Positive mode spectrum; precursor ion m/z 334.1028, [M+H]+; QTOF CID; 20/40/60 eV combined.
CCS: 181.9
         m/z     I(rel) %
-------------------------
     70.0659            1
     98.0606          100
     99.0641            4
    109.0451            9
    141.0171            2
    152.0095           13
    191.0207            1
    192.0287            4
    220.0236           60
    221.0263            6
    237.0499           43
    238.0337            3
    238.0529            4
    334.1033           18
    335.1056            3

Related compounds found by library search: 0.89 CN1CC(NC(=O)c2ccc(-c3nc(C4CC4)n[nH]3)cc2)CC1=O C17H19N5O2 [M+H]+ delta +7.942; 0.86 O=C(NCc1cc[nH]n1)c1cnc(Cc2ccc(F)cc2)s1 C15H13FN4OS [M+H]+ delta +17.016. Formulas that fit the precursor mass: C17H20NO2PS (+0.9 ppm), C10H24ClN3O3S2 (+2.3 ppm), C16H16FN3O2S (+2.4 ppm), C17H17FNO3P (+7.6 ppm); 73 CHNOPSFCl formulas within 10 ppm. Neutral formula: C16H16FN3O2S. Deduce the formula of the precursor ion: C16H17FN3O2S+. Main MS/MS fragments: 237.0499 C11H10FN2OS+, 220.0236 C11H7FNOS+, 192.0287 C10H7FNS+, 109.0451 C7H6F+, 98.0606 C5H8NO+. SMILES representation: CN1CC(NC(=O)c2csc(Cc3ccccc3F)n2)CC1=O. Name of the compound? 2-[(2-fluorophenyl)methyl]-N-(1-methyl-5-oxopyrrolidin-3-yl)-1,3-thiazole-4-carboxamide.
